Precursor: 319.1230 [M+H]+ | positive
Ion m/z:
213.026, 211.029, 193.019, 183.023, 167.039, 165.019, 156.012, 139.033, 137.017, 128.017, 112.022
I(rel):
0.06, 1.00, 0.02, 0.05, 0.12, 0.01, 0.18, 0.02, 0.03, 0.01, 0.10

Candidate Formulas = C15H18N4O2S (+2.1 ppm), C12H16F2N4O4 (+5.5 ppm), C12H24F2O3S2 (+7.0 ppm); 59 CHNOPSFCl formulas within 10 ppm
Formula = C15H18N4O2S
Rdbe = 9
Smiles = C#CCC(OC(=O)c1sc(-c2nnc[nH]2)nc1C)C(C)(C)C
Name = 2,2-dimethylhex-5-yn-3-yl 4-methyl-2-(4H-1,2,4-triazol-3-yl)-1,3-thiazole-5-carboxylate
Instrument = Bruker timsTOF Pro 2
Collision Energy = 40 eV
Ccs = 177.3
